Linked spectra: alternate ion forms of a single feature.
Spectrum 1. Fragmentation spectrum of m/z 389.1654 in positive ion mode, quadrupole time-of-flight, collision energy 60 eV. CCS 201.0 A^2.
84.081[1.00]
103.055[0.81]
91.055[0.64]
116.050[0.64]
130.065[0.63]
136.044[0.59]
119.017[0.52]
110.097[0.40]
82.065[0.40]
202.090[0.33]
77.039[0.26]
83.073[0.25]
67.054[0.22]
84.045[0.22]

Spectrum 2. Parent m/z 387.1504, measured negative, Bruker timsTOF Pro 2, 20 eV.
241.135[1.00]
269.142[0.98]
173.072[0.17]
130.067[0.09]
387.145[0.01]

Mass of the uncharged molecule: 388.1581 from 389.1654 as [M+H]+; 388.1577 from 387.1504 as [M-H]-.
formula	C19H24N4O3S
fragments	from the [M-H]- precursor, 269.142 C15H17N4O-
smiles	O=C(Cn1cc(-c2ccccc2)nn1)N(C1CCCC1)C1CCS(=O)(=O)C1
